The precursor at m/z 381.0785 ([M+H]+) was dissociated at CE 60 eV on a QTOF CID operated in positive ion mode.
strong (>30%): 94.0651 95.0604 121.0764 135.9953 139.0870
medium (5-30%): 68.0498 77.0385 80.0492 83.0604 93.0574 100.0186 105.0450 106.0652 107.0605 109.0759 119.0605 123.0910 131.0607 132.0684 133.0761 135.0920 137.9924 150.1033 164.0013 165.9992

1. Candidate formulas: C16H17ClN4O3S (+0.6 ppm), C11H22FO9PS (+1.6 ppm), C21H16O5S (-1.6 ppm), C13H15ClF2N4O5 (+3.5 ppm), C17H18ClN2O4P (+5.1 ppm); 186 CHNOPSFCl formulas within 10 ppm
2. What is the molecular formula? C16H17ClN4O3S
3. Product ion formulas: 139.0870 C7H11N2O+, 135.9953 C7H3ClN+, 135.0920 C8H11N2+, 121.0764 C7H9N2+, 109.0759 C6H9N2+, 95.0604 C5H7N2+, 94.0651 C6H8N+, 80.0492 C5H6N+
4. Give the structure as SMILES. Cn1cc(C2CN(S(=O)(=O)c3cc(Cl)ccc3C#N)CC2CO)cn1
